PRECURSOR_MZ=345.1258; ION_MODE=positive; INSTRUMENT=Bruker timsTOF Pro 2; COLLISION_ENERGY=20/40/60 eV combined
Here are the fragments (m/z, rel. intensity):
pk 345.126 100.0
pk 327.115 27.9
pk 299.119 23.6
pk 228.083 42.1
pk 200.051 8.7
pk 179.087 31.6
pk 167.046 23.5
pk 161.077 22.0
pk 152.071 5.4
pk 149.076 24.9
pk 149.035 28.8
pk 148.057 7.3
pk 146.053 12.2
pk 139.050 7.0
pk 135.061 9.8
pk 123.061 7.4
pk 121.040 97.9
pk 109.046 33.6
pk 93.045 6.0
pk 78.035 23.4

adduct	[M+H]+
formula	C18H17FN2O4
name	4-{[4-(3-fluorophenyl)oxan-4-yl]carbamoyl}pyridine-2-carboxylic acid
smiles	O=C(NC1(c2cccc(F)c2)CCOCC1)c1ccnc(C(=O)O)c1
